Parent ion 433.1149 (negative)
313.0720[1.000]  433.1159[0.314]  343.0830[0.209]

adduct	[M-H]-
formula	C21H22O10
instrument	Orbitrap ID-X
collision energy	20% (normalized)
